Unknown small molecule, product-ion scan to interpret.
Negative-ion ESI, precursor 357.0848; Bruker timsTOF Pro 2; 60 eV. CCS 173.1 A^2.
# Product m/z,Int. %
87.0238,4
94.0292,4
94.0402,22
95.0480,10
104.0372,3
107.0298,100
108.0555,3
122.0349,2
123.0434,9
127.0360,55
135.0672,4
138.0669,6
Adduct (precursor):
[M-H]-
Monoisotopic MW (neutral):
358.0911
Identify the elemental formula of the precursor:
C14H15F2N4O3S-
Assign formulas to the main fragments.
138.0669 C6H8N3O-, 127.0360 C7H5F2-, 107.0298 C7H4F-, 94.0402 C4H4N3-, 87.0238 C7H3-
Based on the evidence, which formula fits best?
C14H16F2N4O3S
In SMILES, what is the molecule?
Cc1cc(S(=O)(=O)N2CC(OC)C(c3c[nH]nn3)C2)c(F)cc1F
